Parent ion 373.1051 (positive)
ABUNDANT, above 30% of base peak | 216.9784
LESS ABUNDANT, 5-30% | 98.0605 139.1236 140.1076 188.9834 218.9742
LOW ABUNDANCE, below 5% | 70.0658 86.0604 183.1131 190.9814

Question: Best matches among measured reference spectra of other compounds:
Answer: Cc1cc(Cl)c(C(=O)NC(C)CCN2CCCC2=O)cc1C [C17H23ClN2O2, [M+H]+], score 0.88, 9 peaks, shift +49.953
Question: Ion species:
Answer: [M+H]+
Question: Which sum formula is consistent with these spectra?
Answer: C19H20N2O2S2
Question: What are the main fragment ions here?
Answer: 216.9784 C11H5OS2+; 188.9834 C10H5S2+; 183.1131 C9H15N2O2+; 140.1076 C8H14NO+; 139.1236 C8H15N2+; 98.0605 C5H8NO+
Question: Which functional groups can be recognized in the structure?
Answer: amide, lactam, benzene ring, thiophene
Question: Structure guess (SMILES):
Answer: CC(CNC(=O)c1cc2sc3ccccc3c2s1)CN1CCCC1=O
Question: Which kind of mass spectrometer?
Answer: Bruker timsTOF Pro 2
Question: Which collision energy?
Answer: 40 eV
Question: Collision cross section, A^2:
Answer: 191.3
